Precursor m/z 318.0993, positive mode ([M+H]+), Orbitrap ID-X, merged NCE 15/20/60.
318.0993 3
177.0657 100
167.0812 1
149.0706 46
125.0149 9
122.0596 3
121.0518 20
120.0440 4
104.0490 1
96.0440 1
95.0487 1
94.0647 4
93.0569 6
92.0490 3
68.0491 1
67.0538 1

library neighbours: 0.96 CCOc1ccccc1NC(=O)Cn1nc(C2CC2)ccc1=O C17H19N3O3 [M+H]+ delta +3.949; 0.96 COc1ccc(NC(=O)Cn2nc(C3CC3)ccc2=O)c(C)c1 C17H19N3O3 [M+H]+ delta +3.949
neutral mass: 317.0931
formula: C16H16ClN3O2
diagnostic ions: 125.0149 = chlorobenzyl
smiles: O=C(Cn1nc(C2CC2)ccc1=O)NCc1ccc(Cl)cc1
